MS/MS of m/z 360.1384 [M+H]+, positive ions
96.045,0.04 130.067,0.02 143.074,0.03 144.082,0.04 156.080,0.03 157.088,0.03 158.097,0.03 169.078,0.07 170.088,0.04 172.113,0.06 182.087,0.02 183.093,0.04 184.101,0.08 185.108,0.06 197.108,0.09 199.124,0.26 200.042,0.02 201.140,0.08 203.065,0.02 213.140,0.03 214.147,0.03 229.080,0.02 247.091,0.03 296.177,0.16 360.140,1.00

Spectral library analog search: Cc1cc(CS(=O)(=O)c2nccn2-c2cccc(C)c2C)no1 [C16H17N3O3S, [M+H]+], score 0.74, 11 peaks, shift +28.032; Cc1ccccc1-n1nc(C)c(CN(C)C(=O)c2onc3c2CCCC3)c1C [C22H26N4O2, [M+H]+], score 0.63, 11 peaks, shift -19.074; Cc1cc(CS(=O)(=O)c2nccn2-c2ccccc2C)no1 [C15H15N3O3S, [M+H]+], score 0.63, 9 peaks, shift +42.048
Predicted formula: C18H21N3O3S
For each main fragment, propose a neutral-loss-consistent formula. 201.140 C13H17N2+; 199.124 C13H15N2+; 197.108 C13H13N2+; 185.108 C12H13N2+; 183.093 C12H11N2+; 96.045 C5H6NO+
What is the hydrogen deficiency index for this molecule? 10
Structure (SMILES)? O=S(=O)(Cc1cc(C)on1)c1nccn1-c1c(CC)cccc1CC
Instrument: Bruker timsTOF Pro 2
CE: stepped 20/40/60 eV
CCS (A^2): 179.3
